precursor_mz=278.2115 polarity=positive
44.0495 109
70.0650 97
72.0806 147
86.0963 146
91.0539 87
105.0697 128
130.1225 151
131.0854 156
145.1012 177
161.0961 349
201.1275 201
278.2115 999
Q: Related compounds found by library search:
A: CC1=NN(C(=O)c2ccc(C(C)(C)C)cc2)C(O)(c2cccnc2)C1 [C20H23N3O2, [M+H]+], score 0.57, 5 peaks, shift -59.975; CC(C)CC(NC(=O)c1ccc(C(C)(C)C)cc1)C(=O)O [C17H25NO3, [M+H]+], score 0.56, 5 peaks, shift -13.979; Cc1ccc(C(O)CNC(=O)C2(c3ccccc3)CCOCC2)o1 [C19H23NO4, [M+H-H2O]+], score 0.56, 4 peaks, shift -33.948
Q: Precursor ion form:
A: [M+H]+
Q: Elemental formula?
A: C17H27NO2
Q: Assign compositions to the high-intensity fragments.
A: 201.1275 C14H17O+; 161.0961 C11H13O+; 145.1012 C11H13+; 131.0854 C10H11+; 130.1225 C7H16NO+
Q: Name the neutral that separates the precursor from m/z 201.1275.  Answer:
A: C3H11NO
Q: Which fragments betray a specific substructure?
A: 91.0539 = benzyl/tropylium
Q: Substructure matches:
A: alcohol, secondary amine, benzene ring
Q: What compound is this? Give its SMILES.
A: Cc1ccc(OCC(O)C(C)NC(C)C)c2c1CCC2
Q: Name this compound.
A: Zenidolol
Q: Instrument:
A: Orbitrap ID-X, MSn scans merged into one pseudo-MS2
Q: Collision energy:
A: stepped or merged NCE 20/40/45/60
